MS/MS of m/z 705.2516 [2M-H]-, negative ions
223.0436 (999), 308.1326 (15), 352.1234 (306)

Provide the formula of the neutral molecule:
C17H23NO5S
What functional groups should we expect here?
carboxylic acid, amide, sulfone, benzene ring, piperidine
SMILES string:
O=C(O)C1CCCCN1C(=O)CS(=O)(=O)CCCc1ccccc1
Substance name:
1-[2-(3-phenylpropanesulfonyl)acetyl]piperidine-2-carboxylic acid
Instrument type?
Bruker timsTOF Pro 2
CE:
40 eV
CCS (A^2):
255.7
